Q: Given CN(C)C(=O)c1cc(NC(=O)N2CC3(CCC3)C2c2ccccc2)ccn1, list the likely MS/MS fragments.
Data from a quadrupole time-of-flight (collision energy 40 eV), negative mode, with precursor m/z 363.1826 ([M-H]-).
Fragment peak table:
| m/z | rel. int. | ion |
|---|---|---|
| 118.0169 | 49 | C6H2N2O- |
| 119.0243 | 61 | C6H3N2O- |
| 142.0657 | 81 | C10H8N- |
| 162.0667 | 156 | C8H8N3O- |
| 164.0833 | 221 | C8H10N3O- |
| 172.1127 | 131 | C12H14N- |
| 189.0779 | 139 | C9H9N4O- |
| 190.0619 | 999 | C9H8N3O2- |
| 192.0778 | 135 | C9H10N3O2- |
| 219.0878 | 76 | C10H11N4O2- |
| 295.1187 | 46 | C16H15N4O2- |
| 363.1828 | 246 | C21H23N4O2- |
